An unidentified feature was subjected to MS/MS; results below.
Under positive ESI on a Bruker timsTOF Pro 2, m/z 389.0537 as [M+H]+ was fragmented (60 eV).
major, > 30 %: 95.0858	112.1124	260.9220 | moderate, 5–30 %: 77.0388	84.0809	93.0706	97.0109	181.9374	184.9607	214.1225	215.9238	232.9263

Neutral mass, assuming [M+H]+: 389.0537 - 1.0073 = 388.0464 Da.
Elemental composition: C15H21BrN2O3S, +2.1 ppm, RDBE 6.
Peak-by-peak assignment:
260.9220 C8H6BrO3S+, loss of C7H16N2
215.9238 C7H5BrOS+, loss of C8H17N2O2
181.9374 C7H3BrO+, loss of C8H19N2O2S
112.1124 C7H14N+, loss of C8H8BrNO3S
95.0858 C7H11+, loss of C8H11BrN2O3S
Result: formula C15H21BrN2O3S, SMILES CC(N)C1CCCCN1C(=O)c1ccc(Br)c(S(C)(=O)=O)c1
